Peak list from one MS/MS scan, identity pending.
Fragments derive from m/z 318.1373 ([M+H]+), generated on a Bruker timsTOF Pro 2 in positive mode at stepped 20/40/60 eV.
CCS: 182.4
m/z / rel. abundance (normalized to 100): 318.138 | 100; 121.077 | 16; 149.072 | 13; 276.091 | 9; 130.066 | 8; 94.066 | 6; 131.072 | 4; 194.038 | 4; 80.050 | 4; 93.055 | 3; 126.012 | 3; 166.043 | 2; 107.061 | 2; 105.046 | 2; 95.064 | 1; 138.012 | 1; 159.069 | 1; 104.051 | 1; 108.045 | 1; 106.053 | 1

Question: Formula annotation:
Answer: C17H20ClN3O
Question: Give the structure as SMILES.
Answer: CC(C)N(C(=O)C1CC1c1cnn(C)c1)c1ccc(Cl)cc1
Question: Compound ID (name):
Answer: N-(4-chlorophenyl)-2-(1-methyl-1H-pyrazol-4-yl)-N-(propan-2-yl)cyclopropane-1-carboxamide
